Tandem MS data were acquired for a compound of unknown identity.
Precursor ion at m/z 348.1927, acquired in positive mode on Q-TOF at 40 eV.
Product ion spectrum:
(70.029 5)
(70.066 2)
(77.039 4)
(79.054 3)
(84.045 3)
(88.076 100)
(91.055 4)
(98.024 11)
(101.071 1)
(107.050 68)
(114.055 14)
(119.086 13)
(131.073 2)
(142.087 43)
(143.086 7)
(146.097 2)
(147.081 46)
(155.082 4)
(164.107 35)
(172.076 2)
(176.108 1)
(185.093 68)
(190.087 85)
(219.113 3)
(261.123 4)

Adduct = [M+H]+
Neutral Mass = 347.1845
Precursor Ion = C18H26N3O4+
Fragments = 190.087 C11H12NO2+; 185.093 C8H13N2O3+; 164.107 C10H14NO+; 147.081 C10H11O+; 142.087 C7H12NO2+; 114.055 C5H8NO2+; 107.050 C7H7O+; 88.076 C4H10NO+
Diagnostic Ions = 77.039 = phenyl
Formula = C18H25N3O4
Rdbe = 8
Groups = amide, urea, benzene ring, morpholine
Smiles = N1(C(=O)CCNC(=O)N2Cc3ccccc3OC(C)C2)CCOCC1
